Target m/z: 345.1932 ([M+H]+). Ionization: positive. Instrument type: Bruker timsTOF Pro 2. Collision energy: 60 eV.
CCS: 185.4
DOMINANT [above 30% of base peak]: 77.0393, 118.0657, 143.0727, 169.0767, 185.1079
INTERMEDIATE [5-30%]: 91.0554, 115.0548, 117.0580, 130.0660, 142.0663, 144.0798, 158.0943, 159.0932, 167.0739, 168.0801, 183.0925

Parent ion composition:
C18H25N4O3+
Annotate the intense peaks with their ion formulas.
185.1079 C12H13N2+, 169.0767 C11H9N2+, 77.0393 C6H5+
Fragment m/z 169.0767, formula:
C11H9N2+
If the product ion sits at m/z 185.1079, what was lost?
C6H12N2O3
Molecular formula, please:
C18H24N4O3
Structure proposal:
COC(=O)NC(C)(C)C(=O)NC(C)c1cnn(-c2ccccc2)c1C
